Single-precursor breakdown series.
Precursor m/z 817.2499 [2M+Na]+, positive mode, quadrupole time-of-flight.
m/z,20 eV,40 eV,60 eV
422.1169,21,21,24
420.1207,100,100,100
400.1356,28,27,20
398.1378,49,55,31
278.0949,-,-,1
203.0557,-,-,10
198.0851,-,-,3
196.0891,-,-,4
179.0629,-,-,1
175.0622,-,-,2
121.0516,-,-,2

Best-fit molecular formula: C20H20ClN5O2
Any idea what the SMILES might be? O=C(CCc1nc(-c2ncccn2)no1)N1CCCC1Cc1ccccc1Cl
